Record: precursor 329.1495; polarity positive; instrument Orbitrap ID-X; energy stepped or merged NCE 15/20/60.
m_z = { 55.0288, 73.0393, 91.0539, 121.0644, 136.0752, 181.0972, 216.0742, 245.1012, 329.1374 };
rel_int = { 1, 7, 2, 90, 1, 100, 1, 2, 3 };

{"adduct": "[M+H]+", "neutral_mass": "328.1423", "precursor_ion": "C18H21N2O4+", "formula": "C18H20N2O4", "rdbe": "10", "groups": "amide; methoxy; benzene ring", "smiles": "COc1ccc(CC(=O)NNC(=O)Cc2ccc(OC)cc2)cc1"}
